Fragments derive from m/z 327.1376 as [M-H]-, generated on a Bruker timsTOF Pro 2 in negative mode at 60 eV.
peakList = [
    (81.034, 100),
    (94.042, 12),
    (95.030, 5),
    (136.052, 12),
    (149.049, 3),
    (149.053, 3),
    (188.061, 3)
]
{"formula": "C16H17FN6O", "smiles": "C(c1ccc(F)cc1)n1nccc1NC(=O)Nc1c(C)n[nH]c1C"}
